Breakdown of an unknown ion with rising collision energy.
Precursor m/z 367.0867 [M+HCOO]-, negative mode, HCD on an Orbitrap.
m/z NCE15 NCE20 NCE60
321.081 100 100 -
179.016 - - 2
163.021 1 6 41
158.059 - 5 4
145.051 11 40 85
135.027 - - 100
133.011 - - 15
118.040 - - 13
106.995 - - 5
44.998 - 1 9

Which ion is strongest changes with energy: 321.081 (C17H13N4OS-) at the low end, 135.027 (C8H7S-) at the high end.
1. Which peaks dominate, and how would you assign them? 321.081 C17H13N4OS-; 163.021 C9H7OS-; 145.051 C7H5N4-; 135.027 C8H7S-; 133.011 C8H5S-
2. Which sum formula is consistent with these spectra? C17H14N4OS
3. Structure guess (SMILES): s1ccc(C(CNc2ncnc3ncccc23)c2ccco2)c1
